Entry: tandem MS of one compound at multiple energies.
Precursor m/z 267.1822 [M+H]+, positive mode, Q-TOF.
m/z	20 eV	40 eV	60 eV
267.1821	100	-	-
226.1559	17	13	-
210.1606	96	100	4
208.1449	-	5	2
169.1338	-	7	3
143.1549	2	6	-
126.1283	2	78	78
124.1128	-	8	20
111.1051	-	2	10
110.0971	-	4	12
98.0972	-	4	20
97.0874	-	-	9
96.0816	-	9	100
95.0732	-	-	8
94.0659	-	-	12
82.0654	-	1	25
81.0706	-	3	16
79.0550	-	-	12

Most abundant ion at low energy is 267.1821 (C13H23N4O2+); at high energy it is 96.0816 (C6H10N+).
Neutral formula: C13H22N4O2
Inferred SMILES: C1(NC(=O)Cc2nonc2C)CN(CC)CC1(C)C
